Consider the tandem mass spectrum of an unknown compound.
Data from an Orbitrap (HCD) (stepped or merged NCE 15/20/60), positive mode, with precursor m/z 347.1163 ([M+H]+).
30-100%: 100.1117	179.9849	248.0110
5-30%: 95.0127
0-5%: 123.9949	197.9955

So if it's [M+H]+, the molecule itself is 347.1163 - 1.0073 = 346.1090 Da.
Elemental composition C18H19ClN2O3 (+1.7 ppm, RDBE 10), picked from 42 formulas within 5 ppm.
Top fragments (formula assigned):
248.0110 C12H7ClNO3+, loss of C6H13N
179.9849 C8H3ClNO2+, loss of C10H17NO
123.9949 C6H3ClN+, loss of C12H17NO3
100.1117 C6H14N+, loss of C12H6ClNO3
95.0127 C5H3O2+, loss of C13H17ClN2O
Assigned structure O=C(Nc1ccc(Cl)cc1C(=O)N1CCC(C)CC1)c1ccco1; molecular formula C18H19ClN2O3.
